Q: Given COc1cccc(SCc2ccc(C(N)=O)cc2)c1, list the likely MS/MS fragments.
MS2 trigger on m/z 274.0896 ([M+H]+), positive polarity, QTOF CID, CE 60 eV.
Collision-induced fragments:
[77.0398] 5 C6H5+
[79.0556] 4 C6H7+
[89.0396] 53 C7H5+
[90.0473] 100 C7H6+
[91.0549] 34 C7H7+
[106.0661] 27 C7H8N+
[118.0422] 16 C8H6O+
[137.0064] 3 C7H5OS+
Collision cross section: 156.7
